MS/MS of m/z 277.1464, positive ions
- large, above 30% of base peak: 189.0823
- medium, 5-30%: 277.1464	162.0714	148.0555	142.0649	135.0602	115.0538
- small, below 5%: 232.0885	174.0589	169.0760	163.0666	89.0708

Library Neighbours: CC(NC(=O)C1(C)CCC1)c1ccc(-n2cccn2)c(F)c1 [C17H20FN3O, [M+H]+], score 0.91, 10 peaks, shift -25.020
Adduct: [M+H]+
Neutral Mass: 276.1386
Formula: C14H17FN4O
Fragments: 232.0885 C12H11FN3O+, 189.0823 C11H10FN2+, 174.0589 C10H7FN2+, 169.0760 C11H9N2+, 163.0666 C9H8FN2+, 148.0555 C9H7FN+, 89.0708 C3H9N2O+
Groups: urea; benzene ring; pyrazole; aryl fluoride
Smiles: CCNC(=O)NC(C)c1ccc(-n2cccn2)c(F)c1
Instrument: Orbitrap ID-X
Collision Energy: NCE 15/20/60 merged
